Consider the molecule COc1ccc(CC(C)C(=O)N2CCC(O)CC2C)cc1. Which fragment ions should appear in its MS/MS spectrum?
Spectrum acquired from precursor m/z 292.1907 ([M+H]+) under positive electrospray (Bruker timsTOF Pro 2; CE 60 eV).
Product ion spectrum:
77.0387 20
78.0466 13
91.0547 22
98.0970 2
106.0418 4
121.0654 100
CCS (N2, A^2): 168.1
